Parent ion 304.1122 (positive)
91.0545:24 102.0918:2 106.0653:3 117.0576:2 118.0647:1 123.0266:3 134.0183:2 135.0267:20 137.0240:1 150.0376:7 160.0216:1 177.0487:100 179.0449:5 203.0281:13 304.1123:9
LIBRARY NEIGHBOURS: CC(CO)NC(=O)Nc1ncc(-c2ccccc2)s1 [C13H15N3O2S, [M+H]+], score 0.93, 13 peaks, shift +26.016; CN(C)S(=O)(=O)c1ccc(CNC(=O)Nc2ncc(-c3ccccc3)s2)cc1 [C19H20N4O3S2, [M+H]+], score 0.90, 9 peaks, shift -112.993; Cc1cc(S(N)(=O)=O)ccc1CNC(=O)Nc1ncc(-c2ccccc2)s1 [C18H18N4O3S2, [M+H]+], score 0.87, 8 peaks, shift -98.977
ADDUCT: [M+H]+
NEUTRAL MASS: 303.1041
FORMULA: C15H17N3O2S
SMILES: O=C(Nc1ncc(-c2ccccc2)s1)NC1CCOCC1
INSTRUMENT: Bruker timsTOF Pro 2
COLLISION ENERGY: stepped 20/40/60 eV
CCS: 176.8
